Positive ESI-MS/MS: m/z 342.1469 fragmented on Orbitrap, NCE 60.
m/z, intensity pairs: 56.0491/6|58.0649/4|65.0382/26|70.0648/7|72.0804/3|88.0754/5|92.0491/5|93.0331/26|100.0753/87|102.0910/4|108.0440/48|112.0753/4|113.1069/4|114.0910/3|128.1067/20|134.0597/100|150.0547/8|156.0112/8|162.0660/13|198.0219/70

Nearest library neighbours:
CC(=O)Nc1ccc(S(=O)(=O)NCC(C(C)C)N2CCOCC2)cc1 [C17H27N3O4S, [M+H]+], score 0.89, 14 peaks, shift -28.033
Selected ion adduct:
[M+H]+
Empirical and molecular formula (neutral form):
C15H23N3O4S
Substructures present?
amide, tertiary amine, sulfonamide, benzene ring, morpholine
Any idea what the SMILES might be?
CC(=O)Nc1ccc(S(=O)(=O)NCCCN2CCOCC2)cc1
